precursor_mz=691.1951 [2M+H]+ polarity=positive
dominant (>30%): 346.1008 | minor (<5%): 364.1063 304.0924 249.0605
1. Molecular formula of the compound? C17H13F2N3O3
2. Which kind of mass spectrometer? Bruker timsTOF Pro 2
3. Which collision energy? 20 eV
4. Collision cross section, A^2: 241.8
